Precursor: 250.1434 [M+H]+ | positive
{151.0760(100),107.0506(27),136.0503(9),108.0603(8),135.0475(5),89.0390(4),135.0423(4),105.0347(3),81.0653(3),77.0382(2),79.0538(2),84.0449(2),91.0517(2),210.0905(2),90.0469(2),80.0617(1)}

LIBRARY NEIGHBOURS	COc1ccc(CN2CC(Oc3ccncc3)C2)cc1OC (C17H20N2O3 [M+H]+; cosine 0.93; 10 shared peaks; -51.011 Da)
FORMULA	C14H19NO3
PRECURSOR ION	C14H20NO3+
FRAGMENTS	151.0760 C9H11O2+, 107.0506 C7H7O+, 89.0390 C7H5+
DIAGNOSTIC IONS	107.0506 = hydroxybenzyl; 77.0382 = phenyl
SMILES	COc1ccc(CNC(=O)C2CCC2)cc1OC
INSTRUMENT	Bruker timsTOF Pro 2
COLLISION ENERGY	40 eV
CCS	162.2
